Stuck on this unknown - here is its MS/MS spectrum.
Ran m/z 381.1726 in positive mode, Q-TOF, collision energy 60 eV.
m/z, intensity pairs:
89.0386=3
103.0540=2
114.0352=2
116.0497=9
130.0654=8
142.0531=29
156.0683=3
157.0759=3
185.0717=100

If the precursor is [M+H]+, then M = 381.1726 - 1.0073 = 380.1653 Da.
Accurate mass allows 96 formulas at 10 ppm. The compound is C21H21FN4O2 (+1.2 ppm, 13 rings plus double bonds).
Which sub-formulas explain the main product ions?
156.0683 C10H8N2+, loss of C11H14FN2O2
142.0531 C9H6N2+, loss of C12H16FN2O2
130.0654 C9H8N+, loss of C12H14FN3O2
116.0497 C8H6N+, loss of C13H16FN3O2
Fragments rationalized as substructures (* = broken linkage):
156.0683 *c1cc(C)n(-c2ccccc2)n1
142.0531 *c1cc(*)n(-c2ccccc2)n1
Structure: Cc1cc(C(=O)N2CCC(Oc3ncccc3F)CC2)nn1-c1ccccc1 (C21H21FN4O2).
